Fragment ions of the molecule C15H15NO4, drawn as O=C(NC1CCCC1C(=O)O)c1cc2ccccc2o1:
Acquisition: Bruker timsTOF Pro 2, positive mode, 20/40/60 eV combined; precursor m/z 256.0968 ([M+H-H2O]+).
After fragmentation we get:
masses: [95.049, 256.097, 145.029, 89.039, 67.055, 162.056, 65.039]
heights: [100, 11, 10, 9, 9, 5, 4]
